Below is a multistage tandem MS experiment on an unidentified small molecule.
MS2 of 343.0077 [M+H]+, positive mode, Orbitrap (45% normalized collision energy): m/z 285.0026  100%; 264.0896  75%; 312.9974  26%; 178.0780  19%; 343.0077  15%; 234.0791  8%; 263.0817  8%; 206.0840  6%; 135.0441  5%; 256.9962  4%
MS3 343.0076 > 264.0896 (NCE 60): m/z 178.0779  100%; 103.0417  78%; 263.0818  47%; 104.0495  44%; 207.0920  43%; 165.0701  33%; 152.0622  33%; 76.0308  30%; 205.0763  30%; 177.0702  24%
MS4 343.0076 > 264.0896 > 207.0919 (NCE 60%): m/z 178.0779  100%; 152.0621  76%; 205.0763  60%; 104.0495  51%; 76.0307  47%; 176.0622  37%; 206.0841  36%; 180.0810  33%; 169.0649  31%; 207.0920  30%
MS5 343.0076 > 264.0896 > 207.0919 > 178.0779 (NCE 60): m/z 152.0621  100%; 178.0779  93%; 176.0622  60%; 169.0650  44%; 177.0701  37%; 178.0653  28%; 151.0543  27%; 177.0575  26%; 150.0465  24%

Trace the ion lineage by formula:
C16H12BrN2O2+ -(Br)-> C16H12N2O2+ -(C2HO2)-> C14H11N2+ -(HN2)-> C14H10+
1. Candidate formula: C16H11BrN2O2
2. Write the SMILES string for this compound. Brc1cccc(-c2cc(-c3ccc4c(c3)OCO4)[nH]n2)c1
